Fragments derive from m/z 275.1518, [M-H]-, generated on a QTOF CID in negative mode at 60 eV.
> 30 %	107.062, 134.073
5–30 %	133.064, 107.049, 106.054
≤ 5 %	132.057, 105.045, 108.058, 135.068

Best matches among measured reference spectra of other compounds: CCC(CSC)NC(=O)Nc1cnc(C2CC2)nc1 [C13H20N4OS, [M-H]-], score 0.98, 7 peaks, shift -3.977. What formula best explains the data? C14H20N4O2. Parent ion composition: C14H19N4O2-. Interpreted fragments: 134.073 C7H8N3-; 132.057 C7H6N3-; 107.062 C6H7N2-; 106.054 C6H6N2-. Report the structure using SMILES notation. C1CC1c1ncc(NC(=O)NCC2(OC)CCC2)cn1.
